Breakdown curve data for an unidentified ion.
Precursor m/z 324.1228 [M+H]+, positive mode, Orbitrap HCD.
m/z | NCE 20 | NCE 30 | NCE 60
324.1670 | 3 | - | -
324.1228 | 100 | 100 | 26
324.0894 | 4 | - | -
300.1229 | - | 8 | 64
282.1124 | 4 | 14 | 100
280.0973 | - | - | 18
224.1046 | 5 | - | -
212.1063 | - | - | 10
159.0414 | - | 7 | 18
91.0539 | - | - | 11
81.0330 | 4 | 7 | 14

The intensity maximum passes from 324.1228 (C19H18NO4+) at low energy to 282.1124 (C17H16NO3+) at high energy.
1. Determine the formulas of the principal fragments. 282.1124 C17H16NO3+, 280.0973 C17H14NO3+
2. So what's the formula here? C19H17NO4
3. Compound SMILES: O=c1cc(O)c2c(=O)n(-c3ccccc3)c3c(c2o1)CCCCC3
